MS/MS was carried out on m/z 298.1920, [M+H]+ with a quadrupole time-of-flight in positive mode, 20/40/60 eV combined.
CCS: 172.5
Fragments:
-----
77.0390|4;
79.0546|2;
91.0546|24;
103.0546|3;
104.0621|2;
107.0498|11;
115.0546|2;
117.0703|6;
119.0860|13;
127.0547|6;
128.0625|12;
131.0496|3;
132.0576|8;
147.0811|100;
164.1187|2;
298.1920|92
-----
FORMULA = C18H23N3O
SMILES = c1cc(C2CCCN(CCc3ccc4c(c3)CCO4)C2)[nH]n1
NAME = 1-[2-(2,3-dihydro-1-benzofuran-5-yl)ethyl]-3-(1H-pyrazol-5-yl)piperidine
